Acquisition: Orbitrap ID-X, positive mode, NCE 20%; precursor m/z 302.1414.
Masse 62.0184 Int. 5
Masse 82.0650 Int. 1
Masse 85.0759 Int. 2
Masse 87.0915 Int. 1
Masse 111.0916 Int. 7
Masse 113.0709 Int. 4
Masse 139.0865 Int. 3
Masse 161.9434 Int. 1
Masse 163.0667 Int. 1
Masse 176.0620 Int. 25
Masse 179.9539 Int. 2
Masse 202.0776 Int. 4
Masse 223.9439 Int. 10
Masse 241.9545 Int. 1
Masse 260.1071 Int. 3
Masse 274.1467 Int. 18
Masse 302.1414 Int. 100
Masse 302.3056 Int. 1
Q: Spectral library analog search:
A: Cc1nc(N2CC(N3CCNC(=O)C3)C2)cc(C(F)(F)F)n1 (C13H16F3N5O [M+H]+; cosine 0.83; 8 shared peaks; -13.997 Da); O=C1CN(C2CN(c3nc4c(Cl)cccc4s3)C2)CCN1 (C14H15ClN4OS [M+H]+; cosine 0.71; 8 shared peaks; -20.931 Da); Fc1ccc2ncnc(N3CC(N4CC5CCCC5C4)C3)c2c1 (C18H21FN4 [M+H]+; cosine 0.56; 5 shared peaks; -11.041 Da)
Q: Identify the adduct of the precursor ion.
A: [M+H]+
Q: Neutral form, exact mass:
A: 301.1339
Q: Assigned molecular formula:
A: C15H16FN5O
Q: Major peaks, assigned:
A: 274.1467 C14H17FN5+, 202.0776 C11H9FN3+, 176.0620 C9H7FN3+, 139.0865 C7H11N2O+, 113.0709 C5H9N2O+, 111.0916 C6H11N2+
Q: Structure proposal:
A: O=C1CN(C2CN(c3ncnc4ccc(F)cc34)C2)CCN1
